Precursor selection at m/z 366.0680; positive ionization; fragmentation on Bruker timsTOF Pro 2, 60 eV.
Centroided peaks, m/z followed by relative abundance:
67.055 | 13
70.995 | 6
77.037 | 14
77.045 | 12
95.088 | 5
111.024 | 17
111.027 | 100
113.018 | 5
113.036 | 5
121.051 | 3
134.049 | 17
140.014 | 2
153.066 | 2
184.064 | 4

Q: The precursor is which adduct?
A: [M+H]+
Q: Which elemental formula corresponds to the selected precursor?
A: C16H17ClN3O3S+
Q: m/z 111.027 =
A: C6H7S+
Q: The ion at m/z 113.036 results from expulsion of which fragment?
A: C12H12ClNOS
Q: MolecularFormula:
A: C16H16ClN3O3S
Q: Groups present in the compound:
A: amide, benzene ring, thiophene, aryl chloride
Q: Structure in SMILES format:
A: CC(=O)Nc1ccc(NC(=O)C(=O)NC(C)c2cccs2)cc1Cl
